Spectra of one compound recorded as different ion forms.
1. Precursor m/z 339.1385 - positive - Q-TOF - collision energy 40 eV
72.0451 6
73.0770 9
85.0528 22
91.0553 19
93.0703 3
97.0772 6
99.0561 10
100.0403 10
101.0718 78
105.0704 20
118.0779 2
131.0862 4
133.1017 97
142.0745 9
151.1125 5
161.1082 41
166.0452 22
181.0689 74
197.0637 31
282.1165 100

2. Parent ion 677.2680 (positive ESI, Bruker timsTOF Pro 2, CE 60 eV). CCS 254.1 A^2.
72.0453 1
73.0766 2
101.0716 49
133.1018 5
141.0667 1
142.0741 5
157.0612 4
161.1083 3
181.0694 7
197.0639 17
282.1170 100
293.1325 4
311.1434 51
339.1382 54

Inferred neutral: 338.1312 from 339.1385 as [M+H]+; 338.1304 from 677.2680 as [2M+H]+
{"formula": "C16H22N2O4S", "fragments": "from the [M+H]+ precursor, 282.1165 C14H20NO3S+, 197.0637 C10H13O2S+, 181.0689 C10H13OS+, 133.1017 C10H13+, 101.0718 C4H9N2O+", "smiles": "CC(C)(C)c1ccc(S(=O)(=O)CC(=O)N2CCNC(=O)C2)cc1"}
